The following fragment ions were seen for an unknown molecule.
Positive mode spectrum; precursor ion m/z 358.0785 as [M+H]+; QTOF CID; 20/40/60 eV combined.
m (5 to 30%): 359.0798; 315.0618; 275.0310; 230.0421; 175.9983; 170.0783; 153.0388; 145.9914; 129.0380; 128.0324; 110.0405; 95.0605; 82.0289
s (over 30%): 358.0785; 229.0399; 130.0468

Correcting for [M+H]+, the parent compound comes out at 358.0785 - 1.0073 = 357.0712 Da.
Mass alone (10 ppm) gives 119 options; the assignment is C13H13F2N5O3S, error +1.4 ppm, RDBE 9.
Assigned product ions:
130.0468 C6H6F2N+, loss of C7H8N4O3S
110.0405 C6H5FN+, loss of C7H9FN4O3S
Our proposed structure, O=C(CS(=O)(=O)Cc1nnnn1C1CC1)Nc1ccc(F)cc1F, matches the formula C13H13F2N5O3S.
